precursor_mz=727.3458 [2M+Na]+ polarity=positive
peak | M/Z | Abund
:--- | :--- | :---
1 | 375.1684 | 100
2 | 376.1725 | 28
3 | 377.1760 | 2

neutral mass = 352.1787
formula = C21H24N2O3
precursor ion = C42H48N4NaO6+
fragments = 375.1684 C21H24N2NaO3+
instrument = Bruker timsTOF Pro 2
collision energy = 60 eV
ccs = 263.6
